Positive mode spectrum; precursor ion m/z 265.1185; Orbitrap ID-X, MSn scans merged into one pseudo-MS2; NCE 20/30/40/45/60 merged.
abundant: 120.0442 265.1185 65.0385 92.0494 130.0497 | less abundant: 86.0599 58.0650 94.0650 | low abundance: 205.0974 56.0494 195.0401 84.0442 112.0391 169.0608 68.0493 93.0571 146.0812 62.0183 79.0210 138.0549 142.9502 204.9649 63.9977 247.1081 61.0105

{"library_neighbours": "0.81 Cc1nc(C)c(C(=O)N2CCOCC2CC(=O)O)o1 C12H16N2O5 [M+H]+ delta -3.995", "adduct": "[M+H]+", "neutral_mass": "264.1110", "formula": "C13H16N2O4", "groups": "carboxylic acid; amide; pyridine; morpholine", "smiles": "O=C(O)CC1COCCN1C(=O)Cc1ccncc1"}
